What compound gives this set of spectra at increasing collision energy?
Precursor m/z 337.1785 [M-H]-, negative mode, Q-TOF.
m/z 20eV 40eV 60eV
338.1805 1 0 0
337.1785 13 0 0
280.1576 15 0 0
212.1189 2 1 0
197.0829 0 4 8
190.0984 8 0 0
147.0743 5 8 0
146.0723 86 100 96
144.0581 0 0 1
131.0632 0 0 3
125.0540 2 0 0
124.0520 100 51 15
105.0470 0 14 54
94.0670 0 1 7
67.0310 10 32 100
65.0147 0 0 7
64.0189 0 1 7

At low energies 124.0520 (C5H6N3O-) dominates the spectrum; 67.0310 (C3H3N2-) does so at high energies.
{"fragments": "280.1576 C16H18N5-; 146.0723 C8H8N3-; 124.0520 C5H6N3O-; 105.0470 C6H5N2-; 67.0310 C3H3N2-", "formula": "C18H22N6O", "smiles": "CNC(=O)c1ccn(C2CCCN(c3cc(C)nc(C)c3C#N)C2)n1", "name": "1-[1-(3-cyano-2,6-dimethylpyridin-4-yl)piperidin-3-yl]-N-methyl-1H-pyrazole-3-carboxamide"}
